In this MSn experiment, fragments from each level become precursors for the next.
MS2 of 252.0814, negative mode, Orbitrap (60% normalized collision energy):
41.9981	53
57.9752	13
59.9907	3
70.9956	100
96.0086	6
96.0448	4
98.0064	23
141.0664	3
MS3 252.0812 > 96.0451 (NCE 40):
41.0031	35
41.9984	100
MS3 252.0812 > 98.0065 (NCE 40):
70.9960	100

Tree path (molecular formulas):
C11H14N3O2S- -(C6H8N2OS)-> C5H6NO-
C11H14N3O2S- -(C7H10N2O2)-> C4H4NS-
{"adduct": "[M-H]-", "formula": "C11H15N3O2S", "smiles": "c1(CNC(=O)C2CCNC(=O)C2)scnc1C"}
